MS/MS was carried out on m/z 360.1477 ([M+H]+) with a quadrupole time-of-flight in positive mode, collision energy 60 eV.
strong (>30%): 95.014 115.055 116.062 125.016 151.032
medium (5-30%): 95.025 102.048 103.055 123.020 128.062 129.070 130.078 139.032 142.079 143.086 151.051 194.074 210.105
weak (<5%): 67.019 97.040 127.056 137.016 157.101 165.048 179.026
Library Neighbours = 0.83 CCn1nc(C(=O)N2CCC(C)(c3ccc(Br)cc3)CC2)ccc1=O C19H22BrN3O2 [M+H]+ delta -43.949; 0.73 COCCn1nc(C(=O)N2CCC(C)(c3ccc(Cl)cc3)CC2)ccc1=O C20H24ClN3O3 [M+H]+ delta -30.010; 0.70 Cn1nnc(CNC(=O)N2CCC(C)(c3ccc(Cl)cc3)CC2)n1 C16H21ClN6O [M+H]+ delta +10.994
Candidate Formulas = C19H22ClN3O2 (+1.0 ppm), C14H25ClF3N3S (-1.6 ppm), C17H27ClNO3P (-3.6 ppm), C15H15F2N9 (-4.0 ppm), C12H27ClFN5S2 (+6.6 ppm); 68 CHNOPSFCl formulas within 10 ppm
Formula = C19H22ClN3O2
Fragments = 151.051 C7H7N2O2+; 151.032 C9H8Cl+; 123.020 C5H3N2O2+; 116.062 C9H8+; 115.055 C9H7+
Name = 6-[4-(3-chlorophenyl)-4-methylpiperidine-1-carbonyl]-2-ethyl-2,3-dihydropyridazin-3-one
Smiles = CCn1nc(C(=O)N2CCC(C)(c3cccc(Cl)c3)CC2)ccc1=O
